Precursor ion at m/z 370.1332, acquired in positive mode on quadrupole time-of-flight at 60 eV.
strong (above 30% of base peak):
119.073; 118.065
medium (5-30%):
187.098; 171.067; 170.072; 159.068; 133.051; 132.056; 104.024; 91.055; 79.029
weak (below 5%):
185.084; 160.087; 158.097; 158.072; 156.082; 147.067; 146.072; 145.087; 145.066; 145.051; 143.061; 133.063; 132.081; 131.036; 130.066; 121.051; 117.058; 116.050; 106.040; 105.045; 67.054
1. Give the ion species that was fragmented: [M+H]+
2. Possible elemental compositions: C18H19N5O2S (-0.1 ppm), C26H15N3 (-1.8 ppm), C15H21Cl2N7 (+6.4 ppm), C16H29Cl2NO2S (-10.0 ppm); 94 CHNOPSFCl formulas within 10 ppm
3. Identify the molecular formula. C18H19N5O2S
4. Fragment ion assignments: 171.067 C9H7N4+, 159.068 C8H7N4+, 133.051 C6H5N4+, 132.056 C7H6N3+, 119.073 C8H9N+, 118.065 C8H8N+, 104.024 C5H2N3+, 91.055 C7H7+
5. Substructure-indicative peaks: 91.055 = benzyl/tropylium
6. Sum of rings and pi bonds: 12
7. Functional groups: aniline nitrogen; nitrile; sulfonamide; benzene ring; piperidine
8. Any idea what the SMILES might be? N#Cc1nccnc1N1CCCC(S(=O)(=O)N2CCc3ccccc32)C1
